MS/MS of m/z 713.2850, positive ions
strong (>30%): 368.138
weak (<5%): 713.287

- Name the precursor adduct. [2M+Na]+
- Which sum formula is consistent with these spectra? C21H19N3O2
- Annotate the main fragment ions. 368.138 C21H19N3NaO2+
- Instrument: Bruker timsTOF Pro 2
- Energy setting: 20 eV
- CCS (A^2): 262.2
